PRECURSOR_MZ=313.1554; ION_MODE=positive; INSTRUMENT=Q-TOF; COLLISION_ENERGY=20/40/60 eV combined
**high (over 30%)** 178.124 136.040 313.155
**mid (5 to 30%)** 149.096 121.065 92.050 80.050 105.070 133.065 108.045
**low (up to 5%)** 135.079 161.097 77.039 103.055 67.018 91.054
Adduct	[M+H]+
Formula	C18H20N2O3
Groups	amide; benzene ring; pyridine
Smiles	CCOc1ccc2c(c1)CN(C(=O)c1c[nH]c(C)cc1=O)CC2
